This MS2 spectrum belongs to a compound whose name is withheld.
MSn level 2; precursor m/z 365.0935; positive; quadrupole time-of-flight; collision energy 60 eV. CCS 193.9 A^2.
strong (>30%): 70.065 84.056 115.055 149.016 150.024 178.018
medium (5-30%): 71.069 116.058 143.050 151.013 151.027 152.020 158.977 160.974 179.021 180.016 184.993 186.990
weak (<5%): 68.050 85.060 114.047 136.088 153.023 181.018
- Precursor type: [M+H]+
- Elemental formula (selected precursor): C17H19Cl2N4O+
- Major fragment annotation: 184.993 C9H7Cl2+, 158.977 C7H5Cl2+, 150.024 C9H7Cl+, 149.016 C9H6Cl+, 143.050 C10H7O+, 115.055 C9H7+, 84.056 C3H6N3+, 70.065 C4H8N+
- what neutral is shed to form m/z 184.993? C8H12N4O
- Formula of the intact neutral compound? C17H18Cl2N4O
- Calc. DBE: 10
- functional_groups: amide, benzene ring, pyrrolidine, aryl chloride
- Give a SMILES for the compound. Cn1cnnc1C1CCCN1C(=O)C1CC1c1cc(Cl)cc(Cl)c1
